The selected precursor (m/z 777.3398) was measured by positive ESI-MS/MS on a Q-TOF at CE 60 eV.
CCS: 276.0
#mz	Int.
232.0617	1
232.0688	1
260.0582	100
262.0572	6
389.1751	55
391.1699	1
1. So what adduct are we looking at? [2M+H]+
2. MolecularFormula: C20H25ClN4O2
3. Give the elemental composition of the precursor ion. C40H51Cl2N8O4+
4. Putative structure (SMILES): Cc1cc(C)nc(Nc2ccc(Cl)c(C(=O)N3CCC(CCCO)C3)c2)n1
